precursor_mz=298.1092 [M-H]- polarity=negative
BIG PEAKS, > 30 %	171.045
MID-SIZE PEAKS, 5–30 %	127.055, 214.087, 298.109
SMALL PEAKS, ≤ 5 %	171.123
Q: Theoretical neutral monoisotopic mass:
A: 299.1158
Q: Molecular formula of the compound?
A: C17H17NO4
Q: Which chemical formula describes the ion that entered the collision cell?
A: C17H16NO4-
Q: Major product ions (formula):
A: 214.087 C13H12NO2-, 127.055 C10H7-
Q: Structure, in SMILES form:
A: O=C(O)CC1CN(C(=O)c2ccc3ccccc3c2)CCO1
Q: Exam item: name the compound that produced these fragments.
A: 2-[4-(naphthalene-2-carbonyl)morpholin-2-yl]acetic acid
Q: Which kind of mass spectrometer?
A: Bruker timsTOF Pro 2
Q: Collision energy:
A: 20 eV
Q: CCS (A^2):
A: 172.1
